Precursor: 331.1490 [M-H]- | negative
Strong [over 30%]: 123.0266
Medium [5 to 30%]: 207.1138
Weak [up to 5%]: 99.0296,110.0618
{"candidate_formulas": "C13H27F2O5P (-0.4 ppm), C18H24N2O2S (+1.3 ppm), C16H26FO4P (+3.0 ppm), C10H21ClN10O (-7.7 ppm); 52 CHNOPSFCl formulas within 10 ppm", "formula": "C18H24N2O2S", "smiles": "Cc1ccc(SC2(C(=O)NC3CCC(=O)NC3)CCCC2)cc1", "name": "1-[(4-methylphenyl)sulfanyl]-N-(6-oxopiperidin-3-yl)cyclopentane-1-carboxamide", "instrument": "Bruker timsTOF Pro 2", "collision_energy": "40 eV", "ccs": "181.9"}
